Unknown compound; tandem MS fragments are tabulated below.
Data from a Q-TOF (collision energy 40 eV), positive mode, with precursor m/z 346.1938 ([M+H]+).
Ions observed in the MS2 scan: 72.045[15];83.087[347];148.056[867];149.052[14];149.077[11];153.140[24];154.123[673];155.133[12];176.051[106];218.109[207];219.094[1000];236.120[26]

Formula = C19H24FN3O2
Groups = amide, benzene ring, indole, aryl fluoride
Smiles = c1(F)ccc2c(CC(=O)NCCNC(=O)C3CCCCC3)c[nH]c2c1
Name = N-[2-(cyclohexylformamido)ethyl]-2-(6-fluoro-1H-indol-3-yl)acetamide
